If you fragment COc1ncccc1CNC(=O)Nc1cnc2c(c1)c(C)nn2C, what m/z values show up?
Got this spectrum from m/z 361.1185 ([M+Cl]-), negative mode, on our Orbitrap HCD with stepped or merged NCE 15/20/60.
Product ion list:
146.0591|50.4 <C7H6N4->
161.0825|70.4 <C8H9N4->
325.1410|99.9 <C16H17N6O2->
361.1176|100.0
